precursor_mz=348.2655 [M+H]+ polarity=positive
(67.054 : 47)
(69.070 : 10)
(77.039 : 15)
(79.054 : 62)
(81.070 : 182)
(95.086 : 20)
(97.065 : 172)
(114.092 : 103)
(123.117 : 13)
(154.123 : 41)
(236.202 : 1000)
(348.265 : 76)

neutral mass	347.2573
formula	C20H33N3O2
smiles	CC(C)c1noc(C(NC2CCCC(C3CC3)C2)C2CCOCC2)n1
instrument	Bruker timsTOF Pro 2
collision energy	stepped 20/40/60 eV
ccs	186.2
